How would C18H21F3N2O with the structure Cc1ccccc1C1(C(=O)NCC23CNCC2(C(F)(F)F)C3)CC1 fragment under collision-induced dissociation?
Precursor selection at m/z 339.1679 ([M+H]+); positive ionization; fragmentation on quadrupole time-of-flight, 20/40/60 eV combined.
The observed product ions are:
m/z | 91.055 | 115.055 | 116.063 | 129.071 | 131.087 | 144.063 | 159.081 | 164.069 | 176.108 | 339.168
relative abundance | 37.5 | 5.7 | 10.8 | 8.4 | 100.0 | 2.5 | 13.2 | 11.3 | 4.3 | 75.2
assignment | - | - | - | - | - | - | C11H11O+ | C7H9F3N+ | C11H14NO+ | C18H22F3N2O+
Collision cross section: 175.2
